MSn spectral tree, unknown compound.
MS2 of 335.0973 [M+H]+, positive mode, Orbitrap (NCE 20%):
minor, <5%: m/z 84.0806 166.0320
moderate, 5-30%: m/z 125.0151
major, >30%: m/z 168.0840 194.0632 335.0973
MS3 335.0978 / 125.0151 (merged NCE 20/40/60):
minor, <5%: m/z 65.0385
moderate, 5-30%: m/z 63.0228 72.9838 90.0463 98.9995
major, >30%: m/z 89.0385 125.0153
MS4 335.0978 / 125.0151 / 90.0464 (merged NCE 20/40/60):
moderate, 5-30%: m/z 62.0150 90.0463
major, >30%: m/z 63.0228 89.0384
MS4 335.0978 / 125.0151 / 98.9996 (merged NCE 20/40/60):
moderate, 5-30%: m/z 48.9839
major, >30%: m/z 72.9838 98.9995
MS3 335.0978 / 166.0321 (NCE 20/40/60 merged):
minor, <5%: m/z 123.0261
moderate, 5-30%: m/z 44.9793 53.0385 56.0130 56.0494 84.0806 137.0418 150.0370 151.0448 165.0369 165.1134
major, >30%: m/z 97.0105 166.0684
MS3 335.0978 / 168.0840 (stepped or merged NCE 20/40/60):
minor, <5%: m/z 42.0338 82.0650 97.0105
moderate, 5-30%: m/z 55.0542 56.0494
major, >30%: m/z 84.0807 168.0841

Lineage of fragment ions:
C17H20ClN2OS+, minus C10H14N2OS gives C7H6Cl+, minus Cl gives C7H6+
C17H20ClN2OS+, minus C10H14N2OS gives C7H6Cl+, minus C2H2 gives C5H4Cl+
C17H20ClN2OS+, minus C9H12ClN gives C8H8NOS+
C17H20ClN2OS+, minus C8H6ClNO gives C9H14NS+
1. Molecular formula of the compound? C17H19ClN2OS
2. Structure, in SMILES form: O=C(NCc1ccc(Cl)cc1)N1CCC(c2ccsc2)CC1
